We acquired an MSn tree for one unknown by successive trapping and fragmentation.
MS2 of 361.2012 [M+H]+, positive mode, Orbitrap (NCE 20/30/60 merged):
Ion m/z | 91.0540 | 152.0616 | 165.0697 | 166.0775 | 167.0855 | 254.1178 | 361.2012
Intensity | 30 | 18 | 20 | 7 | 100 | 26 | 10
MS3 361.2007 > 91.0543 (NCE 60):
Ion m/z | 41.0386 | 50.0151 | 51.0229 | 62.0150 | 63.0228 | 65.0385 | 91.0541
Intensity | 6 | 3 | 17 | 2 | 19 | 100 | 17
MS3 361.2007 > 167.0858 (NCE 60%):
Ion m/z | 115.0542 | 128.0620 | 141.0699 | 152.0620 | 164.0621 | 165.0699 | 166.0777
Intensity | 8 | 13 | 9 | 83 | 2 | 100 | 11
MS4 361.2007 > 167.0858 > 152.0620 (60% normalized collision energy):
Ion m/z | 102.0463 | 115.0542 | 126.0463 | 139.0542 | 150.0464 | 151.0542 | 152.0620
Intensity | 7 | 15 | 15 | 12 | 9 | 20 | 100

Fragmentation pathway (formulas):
C22H25N4O+ -(C15H18N4O)-> C7H7+
C22H25N4O+ -(C9H14N4O)-> C13H11+ -(CH3)-> C12H8+
{"formula": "C22H24N4O", "class": "Diphenylmethanes", "smiles": "C1C(C(=O)NCCc2cnc[nH]2)CN1C(c1ccccc1)c1ccccc1"}
